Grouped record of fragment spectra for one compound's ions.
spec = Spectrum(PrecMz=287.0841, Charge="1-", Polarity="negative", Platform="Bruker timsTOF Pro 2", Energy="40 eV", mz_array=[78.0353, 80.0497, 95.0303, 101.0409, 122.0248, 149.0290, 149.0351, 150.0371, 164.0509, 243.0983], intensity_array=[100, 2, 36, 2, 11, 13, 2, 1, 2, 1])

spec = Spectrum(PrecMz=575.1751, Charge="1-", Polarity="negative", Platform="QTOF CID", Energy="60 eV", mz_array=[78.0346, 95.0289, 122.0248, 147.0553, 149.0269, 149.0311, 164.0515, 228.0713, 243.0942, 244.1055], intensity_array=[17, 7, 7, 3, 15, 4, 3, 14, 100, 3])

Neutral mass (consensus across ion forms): 288.0914 from 287.0841 as [M-H]-; 288.0912 from 575.1751 as [2M-H]-
Predicted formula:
C15H13FN2O3
What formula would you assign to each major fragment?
from the [2M-H]- precursor, 243.0942 C14H12FN2O-; 122.0248 C6H4NO2-; 95.0289 C6H4F-; 78.0346 C5H4N-
Structural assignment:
CC(NC(=O)c1ccnc(C(=O)O)c1)c1ccc(F)cc1
